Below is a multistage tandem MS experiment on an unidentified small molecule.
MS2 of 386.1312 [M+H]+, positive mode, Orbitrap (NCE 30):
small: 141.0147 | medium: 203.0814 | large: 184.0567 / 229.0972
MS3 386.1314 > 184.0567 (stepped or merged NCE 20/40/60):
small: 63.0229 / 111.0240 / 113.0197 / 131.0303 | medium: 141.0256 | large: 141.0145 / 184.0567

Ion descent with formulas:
C20H18F2N3O3+ -(C11H10N2O2)-> C9H8F2NO+
Formula: C20H17F2N3O3
Smiles: COc1ccc(-c2ccc(=O)n(CCNC(=O)c3c(F)cccc3F)n2)cc1
